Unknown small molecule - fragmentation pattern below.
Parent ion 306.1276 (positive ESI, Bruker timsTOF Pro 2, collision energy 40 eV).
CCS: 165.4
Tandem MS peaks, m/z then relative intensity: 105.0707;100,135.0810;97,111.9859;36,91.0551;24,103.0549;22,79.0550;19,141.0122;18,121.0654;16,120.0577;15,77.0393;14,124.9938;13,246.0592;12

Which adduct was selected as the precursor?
[M+H]+
Top-ranked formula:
C15H19N3O2S
SMILES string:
COc1ccccc1CCN(C)C(=O)c1csc(CN)n1
